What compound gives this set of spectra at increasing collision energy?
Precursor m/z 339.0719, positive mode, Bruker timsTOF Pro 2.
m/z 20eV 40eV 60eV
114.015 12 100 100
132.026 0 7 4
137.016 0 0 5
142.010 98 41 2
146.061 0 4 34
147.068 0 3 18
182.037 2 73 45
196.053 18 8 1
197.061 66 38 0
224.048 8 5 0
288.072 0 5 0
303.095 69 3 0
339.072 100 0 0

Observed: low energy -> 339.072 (C16H14ClF2N2O2+) base peak; high energy -> 114.015 (C5H2F2N+) base peak.
ADDUCT: [M+H]+
FRAGMENTS: 303.095 C16H13F2N2O2+, 182.037 C9H9ClNO+, 142.010 C6H2F2NO+, 114.015 C5H2F2N+
FORMULA: C16H13ClF2N2O2
SMILES: COc1ccc(Cl)c2c1N(C(=O)c1ncc(F)cc1F)CCC2
